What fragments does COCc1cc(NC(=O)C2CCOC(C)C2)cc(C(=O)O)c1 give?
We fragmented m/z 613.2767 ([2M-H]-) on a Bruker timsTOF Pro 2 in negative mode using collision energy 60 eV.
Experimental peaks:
262.145:100[C15H20NO3-] 136.077:15[C8H10NO-] 306.135:10[C16H20NO5-] 142.087:9[C7H12NO2-]
CCS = 261.9
